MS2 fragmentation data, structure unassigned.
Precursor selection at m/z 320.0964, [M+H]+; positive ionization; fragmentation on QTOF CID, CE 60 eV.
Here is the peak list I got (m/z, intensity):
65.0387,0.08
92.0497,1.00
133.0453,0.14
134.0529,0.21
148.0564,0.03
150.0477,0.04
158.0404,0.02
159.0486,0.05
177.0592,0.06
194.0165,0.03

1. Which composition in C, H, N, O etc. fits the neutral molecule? C16H15ClFN3O
2. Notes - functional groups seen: urea, benzene ring, pyridine, aryl fluoride, aryl chloride
3. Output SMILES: O=C(NCc1ccccn1)N1CCc2c(Cl)cc(F)cc2C1
